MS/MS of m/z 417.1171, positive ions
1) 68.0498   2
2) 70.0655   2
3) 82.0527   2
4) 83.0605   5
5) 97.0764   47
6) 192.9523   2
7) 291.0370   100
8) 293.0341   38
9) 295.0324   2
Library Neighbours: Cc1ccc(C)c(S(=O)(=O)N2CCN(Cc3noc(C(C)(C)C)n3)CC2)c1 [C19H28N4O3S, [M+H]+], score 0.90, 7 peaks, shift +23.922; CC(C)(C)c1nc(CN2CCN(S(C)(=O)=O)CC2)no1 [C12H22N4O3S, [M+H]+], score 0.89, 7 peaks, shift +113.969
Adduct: [M+H]+
Formula: C17H22ClFN4O3S
Fragments: 291.0370 C11H13ClFN2O2S+, 97.0764 C5H9N2+, 83.0605 C4H7N2+
Smiles: CC(C)(C)c1nc(CN2CCN(S(=O)(=O)c3ccc(F)c(Cl)c3)CC2)no1
Instrument: Bruker timsTOF Pro 2
Collision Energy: 40 eV
Ccs: 201.9
